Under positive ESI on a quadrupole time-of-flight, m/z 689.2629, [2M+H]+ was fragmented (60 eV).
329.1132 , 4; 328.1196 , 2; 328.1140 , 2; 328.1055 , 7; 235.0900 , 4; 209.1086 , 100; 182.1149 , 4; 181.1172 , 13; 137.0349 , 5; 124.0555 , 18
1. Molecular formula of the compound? C17H17FN4O3
2. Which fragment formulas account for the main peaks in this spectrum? 209.1086 C11H14FN2O+; 137.0349 C6H5N2O2+; 124.0555 C7H7FN+
3. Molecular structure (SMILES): O=C(c1cc(C(N)=O)c[nH]1)N(C)C1CCN(c2ccccc2F)C1=O
